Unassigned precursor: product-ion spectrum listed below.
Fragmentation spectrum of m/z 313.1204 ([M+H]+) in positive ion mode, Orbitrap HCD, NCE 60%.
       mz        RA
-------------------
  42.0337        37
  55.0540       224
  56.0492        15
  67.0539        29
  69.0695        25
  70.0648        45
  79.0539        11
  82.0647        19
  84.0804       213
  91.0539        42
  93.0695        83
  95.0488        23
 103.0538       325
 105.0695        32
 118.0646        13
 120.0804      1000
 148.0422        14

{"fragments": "120.0804 C8H10N+, 103.0538 C8H7+, 93.0695 C7H9+, 91.0539 C7H7+, 84.0804 C5H10N+, 70.0648 C4H8N+, 55.0540 C4H7+, 42.0337 C2H4N+", "formula": "C14H20N2O4S", "rdbe": "6", "name": "(2R)-2-{[(2-methylpyrrolidin-1-yl)sulfonyl]amino}-3-phenylpropanoic acid", "smiles": "C(Cc1ccccc1)(NS(=O)(=O)N1CCCC1C)C(=O)O"}
